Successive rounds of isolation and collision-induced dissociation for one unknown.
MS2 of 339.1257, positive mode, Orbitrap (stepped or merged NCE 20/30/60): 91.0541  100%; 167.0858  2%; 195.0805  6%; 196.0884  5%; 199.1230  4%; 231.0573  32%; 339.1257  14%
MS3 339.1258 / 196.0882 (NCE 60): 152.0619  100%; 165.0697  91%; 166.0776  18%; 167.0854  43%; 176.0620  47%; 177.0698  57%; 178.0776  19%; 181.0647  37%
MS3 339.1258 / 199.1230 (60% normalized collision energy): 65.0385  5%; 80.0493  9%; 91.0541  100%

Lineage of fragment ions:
C20H20ClN2O+, minus C7H5ClO gives C13H15N2+
adduct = [M+H]+
formula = C20H19ClN2O
smiles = Clc1ccc(OCc2ccccc2)c(CNCc2ccncc2)c1
name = N-[2-(benzyloxy)-5-chlorobenzyl]-N-(4-pyridinylmethyl)amine
